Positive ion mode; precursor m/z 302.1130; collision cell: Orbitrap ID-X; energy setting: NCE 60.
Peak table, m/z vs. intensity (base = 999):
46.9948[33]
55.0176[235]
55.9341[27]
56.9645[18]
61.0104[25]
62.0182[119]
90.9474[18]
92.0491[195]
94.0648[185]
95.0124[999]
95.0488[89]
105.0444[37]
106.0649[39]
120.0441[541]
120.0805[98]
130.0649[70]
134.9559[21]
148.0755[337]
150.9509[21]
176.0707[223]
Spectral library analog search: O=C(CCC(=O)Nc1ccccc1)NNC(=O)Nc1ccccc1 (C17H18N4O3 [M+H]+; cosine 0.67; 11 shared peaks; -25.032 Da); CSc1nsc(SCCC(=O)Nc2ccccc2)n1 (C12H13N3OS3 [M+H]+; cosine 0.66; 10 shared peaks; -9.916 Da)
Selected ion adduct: [M+H]+
Monoisotopic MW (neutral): 301.1063
Possible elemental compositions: C12H19ClF3NO2 (+0.3 ppm), C10H16ClN7O2 (+1.1 ppm), C15H15N3O4 (-1.8 ppm), C10H15F4N3O3 (+2.6 ppm); 17 CHNOPSFCl formulas within 5 ppm
Proposed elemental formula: C15H15N3O4
Contained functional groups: amide, benzene ring, furan
Best-matching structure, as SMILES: O=C(CCC(=O)Nc1ccccc1)NNC(=O)c1ccco1
